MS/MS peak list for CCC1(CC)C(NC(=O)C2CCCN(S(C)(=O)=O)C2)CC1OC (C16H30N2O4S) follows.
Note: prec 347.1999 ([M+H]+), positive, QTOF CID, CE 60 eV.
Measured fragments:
# MZ, int, ion
67.055, 4, C5H7+
77.039, 3, C6H5+
79.055, 9, C6H7+
81.070, 12, C6H9+
82.066, 9, C5H8N+
83.073, 10, C5H9N+
84.081, 100, C5H10N+
91.056, 3, C7H7+
96.081, 2, C6H10N+
99.081, 2, C6H11O+
108.012, 15, C2H6NO2S+
109.101, 8, C8H13+
126.129, 5, C8H16N+
162.059, 32, C6H12NO2S+
CCS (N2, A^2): 177.4
